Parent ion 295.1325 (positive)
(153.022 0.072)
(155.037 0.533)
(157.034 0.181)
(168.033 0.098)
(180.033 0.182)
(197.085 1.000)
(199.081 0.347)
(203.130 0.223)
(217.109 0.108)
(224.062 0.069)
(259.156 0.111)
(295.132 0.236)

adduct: [M+H]+
candidate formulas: C14H19ClN4O (+1.6 ppm), C12H18N6OS (-3.6 ppm), C12H23O6P (+6.8 ppm); 35 CHNOPSFCl formulas within 10 ppm
formula: C14H19ClN4O
precursor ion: C14H20ClN4O+
fragments: 259.156 C14H19N4O+, 203.130 C11H15N4+, 197.085 C10H14ClN2+, 180.033 C8H7ClN3+, 155.037 C7H8ClN2+
smiles: CCc1nc(CNc2cccc(Cl)c2NC(C)C)no1
instrument: Bruker timsTOF Pro 2
collision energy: 20 eV
ccs: 164.7
